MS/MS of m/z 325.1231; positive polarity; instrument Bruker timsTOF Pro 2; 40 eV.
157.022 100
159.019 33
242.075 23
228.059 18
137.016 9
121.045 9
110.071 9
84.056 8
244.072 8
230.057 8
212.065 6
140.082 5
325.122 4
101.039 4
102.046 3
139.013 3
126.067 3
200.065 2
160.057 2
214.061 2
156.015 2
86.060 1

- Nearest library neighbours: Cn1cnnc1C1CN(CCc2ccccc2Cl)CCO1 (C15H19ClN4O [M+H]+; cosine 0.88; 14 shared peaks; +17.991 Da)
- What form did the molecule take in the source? [M+H]+
- From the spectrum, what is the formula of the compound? C15H18ClFN4O
- Substructure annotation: tertiary amine, benzene ring, morpholine, aryl fluoride, aryl chloride
- Structure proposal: Cn1cnnc1C1CN(CCc2c(F)cccc2Cl)CCO1
